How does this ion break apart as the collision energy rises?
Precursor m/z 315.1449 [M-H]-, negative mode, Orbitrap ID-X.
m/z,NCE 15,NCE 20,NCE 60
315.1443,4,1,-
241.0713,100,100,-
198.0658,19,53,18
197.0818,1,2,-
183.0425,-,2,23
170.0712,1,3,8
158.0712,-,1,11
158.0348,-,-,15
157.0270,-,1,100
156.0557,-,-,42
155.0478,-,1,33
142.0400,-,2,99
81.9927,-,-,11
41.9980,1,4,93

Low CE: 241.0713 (C12H9N4O2-) most intense. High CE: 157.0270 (C8H3N3O-) most intense.
Interpreted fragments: 241.0713 C12H9N4O2-, 183.0425 C10H5N3O-, 158.0712 C9H8N3-, 158.0348 C8H4N3O-, 157.0270 C8H3N3O-, 156.0557 C9H6N3-, 155.0478 C9H5N3-, 142.0400 C8H4N3-. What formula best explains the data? C16H20N4O3. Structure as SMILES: CC1Nc2cc(C#N)ccc2NC(=O)C1NC(=O)OC(C)(C)C.
